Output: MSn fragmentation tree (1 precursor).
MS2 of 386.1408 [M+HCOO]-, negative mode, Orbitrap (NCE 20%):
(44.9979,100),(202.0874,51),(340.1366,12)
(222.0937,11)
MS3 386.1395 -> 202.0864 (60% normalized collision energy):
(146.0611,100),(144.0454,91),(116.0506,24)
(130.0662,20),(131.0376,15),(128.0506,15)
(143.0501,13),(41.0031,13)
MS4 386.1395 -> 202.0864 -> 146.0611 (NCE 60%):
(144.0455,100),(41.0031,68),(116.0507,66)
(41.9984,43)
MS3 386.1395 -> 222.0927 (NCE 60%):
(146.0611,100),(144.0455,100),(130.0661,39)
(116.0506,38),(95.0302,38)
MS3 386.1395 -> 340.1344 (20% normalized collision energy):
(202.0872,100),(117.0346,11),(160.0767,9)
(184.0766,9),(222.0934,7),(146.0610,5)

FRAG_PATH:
C21H21FNO5- -(C9H9FO3)-> C12H12NO2- -(C3H4O)-> C9H8NO-
C21H21FNO5- -(CH2O2)-> C20H19FNO3-
formula: C20H20FNO3
name: N-[2-(1-benzofuran-2-yl)-2-hydroxypropyl]-3-(2-fluorophenyl)propanamide
smiles: CC(O)(CNC(=O)CCc1ccccc1F)c1cc2ccccc2o1
